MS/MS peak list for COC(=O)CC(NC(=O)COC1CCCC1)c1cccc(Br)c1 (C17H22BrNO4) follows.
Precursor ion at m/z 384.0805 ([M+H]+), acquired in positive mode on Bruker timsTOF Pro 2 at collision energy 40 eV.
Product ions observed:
69.071:3[C5H9+] 76.040:14[C2H6NO2+] 180.967:5[C8H6Br+] 183.977:26[C7H7BrN+] 185.974:39 198.976:100[C8H8BrO+] 208.961:37[C9H6BrO+] 241.978:8 243.980:14
Ion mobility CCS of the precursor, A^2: 183.9
